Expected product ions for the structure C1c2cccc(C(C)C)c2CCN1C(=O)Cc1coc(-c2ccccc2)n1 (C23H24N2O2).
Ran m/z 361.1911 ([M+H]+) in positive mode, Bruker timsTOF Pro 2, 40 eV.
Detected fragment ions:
[159.1176, 100.0] [C12H15+]
[176.1441, 93.7] [C12H18N+]
[103.0546, 54.4] [C8H7+]
[105.0340, 39.4]
[158.0608, 29.7] [C10H8NO+]
[130.0657, 27.6] [C9H8N+]
[147.1174, 26.3] [C11H15+]
[131.0860, 23.5] [C10H11+]
[258.1494, 17.1]
[186.0558, 16.6] [C11H8NO2+]
[134.0970, 15.8] [C9H12N+]
[117.0703, 14.9] [C9H9+]
